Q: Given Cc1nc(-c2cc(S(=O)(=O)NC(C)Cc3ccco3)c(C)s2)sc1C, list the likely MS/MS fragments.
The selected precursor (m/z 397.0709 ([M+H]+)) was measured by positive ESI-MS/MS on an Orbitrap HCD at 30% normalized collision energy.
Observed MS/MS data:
large (>30%)	208.025 315.029
medium (5-30%)	83.049 109.065 226.036 271.987 397.071
small (<5%)	81.033 155.994 209.033 223.012 224.020
